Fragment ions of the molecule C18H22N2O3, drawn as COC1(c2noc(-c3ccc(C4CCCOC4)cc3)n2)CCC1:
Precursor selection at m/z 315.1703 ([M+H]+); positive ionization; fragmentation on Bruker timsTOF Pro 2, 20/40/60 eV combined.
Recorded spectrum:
77.039;5
85.065;12
91.055;7
103.055;8
105.034;10
115.055;4
116.062;5
128.063;4
131.050;19
145.065;5
157.065;3
189.092;57
199.087;2
211.087;4
283.145;100
315.171;3
